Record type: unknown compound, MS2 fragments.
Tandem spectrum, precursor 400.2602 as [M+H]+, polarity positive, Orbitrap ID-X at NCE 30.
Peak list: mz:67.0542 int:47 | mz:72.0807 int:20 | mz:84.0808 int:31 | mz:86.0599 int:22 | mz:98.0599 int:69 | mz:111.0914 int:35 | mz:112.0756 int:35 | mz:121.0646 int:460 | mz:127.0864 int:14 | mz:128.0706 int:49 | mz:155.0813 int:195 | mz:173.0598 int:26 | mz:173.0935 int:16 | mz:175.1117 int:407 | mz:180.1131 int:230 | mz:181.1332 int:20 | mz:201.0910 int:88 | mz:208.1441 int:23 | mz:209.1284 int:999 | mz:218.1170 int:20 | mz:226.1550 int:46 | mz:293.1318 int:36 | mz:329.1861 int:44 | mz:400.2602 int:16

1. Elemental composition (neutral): C23H33N3O3
2. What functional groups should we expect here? amide, methoxy, urea, benzene ring, piperidine, pyrrolidine
3. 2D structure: COc1cccc(CC(NC(=O)C2CCCN(C(=O)N3CCCC3)C2)C2CC2)c1
